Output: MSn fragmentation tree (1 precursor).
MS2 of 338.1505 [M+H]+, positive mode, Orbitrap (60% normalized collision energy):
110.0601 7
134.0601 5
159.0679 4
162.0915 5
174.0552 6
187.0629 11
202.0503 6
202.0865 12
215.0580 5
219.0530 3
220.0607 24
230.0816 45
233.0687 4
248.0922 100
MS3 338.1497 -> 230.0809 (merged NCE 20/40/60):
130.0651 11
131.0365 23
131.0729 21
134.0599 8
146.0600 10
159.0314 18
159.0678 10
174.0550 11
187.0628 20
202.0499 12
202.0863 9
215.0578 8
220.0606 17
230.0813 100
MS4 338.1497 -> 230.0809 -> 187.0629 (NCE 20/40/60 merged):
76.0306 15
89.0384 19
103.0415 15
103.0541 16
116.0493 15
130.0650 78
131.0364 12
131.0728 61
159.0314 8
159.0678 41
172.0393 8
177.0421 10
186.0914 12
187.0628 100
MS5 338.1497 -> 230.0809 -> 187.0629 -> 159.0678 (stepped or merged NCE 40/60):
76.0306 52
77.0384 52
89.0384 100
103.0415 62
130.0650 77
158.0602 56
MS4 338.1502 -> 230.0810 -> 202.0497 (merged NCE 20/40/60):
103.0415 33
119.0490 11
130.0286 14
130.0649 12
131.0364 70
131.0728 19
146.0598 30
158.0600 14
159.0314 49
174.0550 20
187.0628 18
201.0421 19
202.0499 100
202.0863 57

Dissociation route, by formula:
C19H20N3O3+ -(C6H8N2)-> C13H12NO3+ -(C2H3O)-> C11H9NO2+ -(CO)-> C10H9NO+
C19H20N3O3+ -(C6H8N2)-> C13H12NO3+ -(C2H4)-> C11H8NO3+
Question: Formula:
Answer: C19H19N3O3
Question: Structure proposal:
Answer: CCn1cc(C(=O)NCc2ccccn2)c(=O)c2cc(OC)ccc21
